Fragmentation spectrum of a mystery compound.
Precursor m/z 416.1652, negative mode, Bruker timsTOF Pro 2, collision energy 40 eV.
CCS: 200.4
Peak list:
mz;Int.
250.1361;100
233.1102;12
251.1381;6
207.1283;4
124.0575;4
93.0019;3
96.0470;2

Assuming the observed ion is [M+HCOO]-, M is 416.1652 - 44.9982 = 371.1670 Da.
Formula: C17H26FN3O3S, -2.4 ppm, RDBE 6 (one of 70 candidates at 10 ppm).
Peak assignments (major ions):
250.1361 C13H17FN3O-, loss of C5H10O4S
233.1102 C13H14FN2O-, loss of C5H13NO4S
207.1283 C12H16FN2-, loss of C6H11NO5S
124.0575 C7H7FN-, loss of C11H20N2O5S
93.0019 C2H5O2S-, loss of C16H22FN3O3
Substructure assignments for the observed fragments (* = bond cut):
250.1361 *NC(=O)NC1CCCN(c2ccc(F)cc2C)C1
233.1102 *C(=O)NC1CCCN(c2ccc(F)cc2C)C1
207.1283 *NC1CCCN(c2ccc(F)cc2C)C1
124.0575 *N(*)c1ccc(F)cc1C
Verdict: CCS(=O)(=O)CCNC(=O)NC1CCCN(c2ccc(F)cc2C)C1 (formula C17H26FN3O3S).
Stereochemistry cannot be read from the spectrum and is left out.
